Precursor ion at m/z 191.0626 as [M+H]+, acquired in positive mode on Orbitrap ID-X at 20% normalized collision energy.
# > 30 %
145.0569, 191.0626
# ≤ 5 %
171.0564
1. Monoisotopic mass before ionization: 190.0554
2. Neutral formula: C7H8F2N2O2
3. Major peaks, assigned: 145.0569 C6H7F2N2+
4. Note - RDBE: 4
5. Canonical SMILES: Cc1cc(C(F)F)nn1CC(=O)O
